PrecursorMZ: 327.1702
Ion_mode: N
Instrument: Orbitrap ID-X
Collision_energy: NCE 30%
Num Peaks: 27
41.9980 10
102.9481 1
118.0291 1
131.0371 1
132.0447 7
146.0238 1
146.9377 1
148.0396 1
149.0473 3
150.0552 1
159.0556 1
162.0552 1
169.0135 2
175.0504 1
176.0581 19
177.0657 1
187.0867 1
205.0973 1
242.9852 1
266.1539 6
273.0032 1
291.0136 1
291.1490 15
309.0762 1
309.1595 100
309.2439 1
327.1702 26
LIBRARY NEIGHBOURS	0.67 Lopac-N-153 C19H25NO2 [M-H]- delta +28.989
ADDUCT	[M-H]-
NEUTRAL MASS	328.1787
CANDIDATE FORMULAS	C14H25ClN6O (-1.1 ppm), C9H22F2N8O3 (-2.5 ppm), C19H24N2O3 (-3.7 ppm); 18 CHNOPSFCl formulas within 5 ppm
FORMULA	C19H24N2O3
FRAGMENTS	309.1595 C19H21N2O2-, 291.1490 C19H19N2O-, 266.1539 C18H20NO-, 176.0581 C9H8N2O2-, 149.0473 C8H7NO2-, 132.0447 C8H6NO-, 41.9980 CNO-
RDBE	9
SMILES	CC(CCc1ccccc1)NCC(O)c1ccc(O)c(C(N)=O)c1
NAME	labetalol
